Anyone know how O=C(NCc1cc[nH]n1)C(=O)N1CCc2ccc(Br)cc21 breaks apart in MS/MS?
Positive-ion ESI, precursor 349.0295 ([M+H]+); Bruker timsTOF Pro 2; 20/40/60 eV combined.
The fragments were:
81.0455 65 C4H5N2+
90.0477 8 C7H6+
117.0575 22 C8H7N+
119.0743 18 C8H9N+
124.0512 9 C5H6N3O+
145.0521 5 C7H5N4+
152.0446 5 C6H6N3O2+
152.0484 4
152.0715 4
196.0867 4
197.9922 100 C8H9BrN+
199.1092 3
205.9580 4
221.0279 10
224.0795 7
225.0904 5
276.0105 5
349.0275 19 C14H14BrN4O2+
CCS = 177.3
